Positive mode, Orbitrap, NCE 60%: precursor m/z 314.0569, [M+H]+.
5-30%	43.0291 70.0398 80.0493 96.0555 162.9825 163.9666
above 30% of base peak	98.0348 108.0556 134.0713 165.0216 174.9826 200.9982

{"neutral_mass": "313.0497", "precursor_ion": "C12H14Cl2N5O+", "fragments": "200.9982 C8H7Cl2N2+; 174.9826 C6H5Cl2N2+; 134.0713 C7H8N3+; 108.0556 C5H6N3+; 98.0348 C3H4N3O+", "formula": "C12H13Cl2N5O", "rdbe": "8", "groups": "aniline nitrogen, pyridine, aryl chloride", "smiles": "Clc1cnc(NCC2CCC(c3ncn[nH]3)O2)c(Cl)c1", "name": "3,5-dichloro-N-{[(2R,5S)-5-(1H-1,2,4-triazol-5-yl)oxolan-2-yl]methyl}pyridin-2-amine"}
